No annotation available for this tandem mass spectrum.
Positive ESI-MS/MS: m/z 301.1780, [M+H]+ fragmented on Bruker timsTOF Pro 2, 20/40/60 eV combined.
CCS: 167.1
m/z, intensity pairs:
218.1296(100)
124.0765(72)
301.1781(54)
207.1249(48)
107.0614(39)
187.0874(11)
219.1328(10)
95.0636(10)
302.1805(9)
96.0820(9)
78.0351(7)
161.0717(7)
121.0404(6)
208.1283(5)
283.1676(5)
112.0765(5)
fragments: 218.1296 C12H16N3O+, 207.1249 C10H15N4O+, 124.0765 C7H10NO+
formula: C15H20N6O
groups: amide, tertiary amine, pyridine, piperidine
smiles: Cn1ncnc1CN1CCCC(C(=O)Nc2ccccn2)C1
